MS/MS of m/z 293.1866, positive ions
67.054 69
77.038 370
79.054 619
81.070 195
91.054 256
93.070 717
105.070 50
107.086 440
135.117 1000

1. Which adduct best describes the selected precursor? [M+H]+
2. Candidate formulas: C13H25FN2O4 (-1.8 ppm), C16H24N2O3 (+2.2 ppm), C15H29ClO3 (-4.1 ppm), C11H25ClN6O (+5.1 ppm), C16H24F4 (-7.2 ppm); 13 CHNOPSFCl formulas within 10 ppm
3. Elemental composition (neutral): C16H24N2O3
4. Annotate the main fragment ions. 135.117 C10H15+, 93.070 C7H9+, 79.054 C6H7+
5. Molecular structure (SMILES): O=C(CCN1CCOC1=O)NC12CC3CC(CC(C3)C1)C2
6. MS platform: Bruker timsTOF Pro 2
7. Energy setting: 60 eV
8. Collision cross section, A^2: 173.7
